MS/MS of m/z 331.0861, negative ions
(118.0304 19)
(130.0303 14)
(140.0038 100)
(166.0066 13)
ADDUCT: [M-H]-
FORMULA: C17H17ClN2O3
FRAGMENTS: 166.0066 C8H5ClNO-, 140.0038 C7H5ClO-, 130.0303 C8H4NO-, 118.0304 C7H4NO-
SMILES: CNC(=O)c1cccc(NC(=O)Cc2cc(Cl)ccc2OC)c1
NAME: 3-[2-(5-chloro-2-methoxyphenyl)acetamido]-N-methylbenzamide
INSTRUMENT: Bruker timsTOF Pro 2
COLLISION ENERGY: 60 eV
CCS: 182.3
